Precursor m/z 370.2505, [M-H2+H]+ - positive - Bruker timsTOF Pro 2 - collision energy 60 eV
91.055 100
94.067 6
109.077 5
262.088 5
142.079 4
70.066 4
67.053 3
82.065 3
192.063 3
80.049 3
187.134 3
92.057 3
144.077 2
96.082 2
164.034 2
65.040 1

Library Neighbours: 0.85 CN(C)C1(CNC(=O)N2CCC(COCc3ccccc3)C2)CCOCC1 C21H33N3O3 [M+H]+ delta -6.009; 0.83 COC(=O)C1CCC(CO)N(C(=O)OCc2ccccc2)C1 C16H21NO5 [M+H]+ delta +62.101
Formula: C22H33N3O2
Name: rac-(3aR,6aR)-1-benzyl-N-[(4-methoxycyclohexyl)methyl]-octahydropyrrolo[3,4-b]pyrrole-5-carboxamide
Smiles: COC1CCC(CNC(=O)N2CC3CCN(Cc4ccccc4)C3C2)CC1
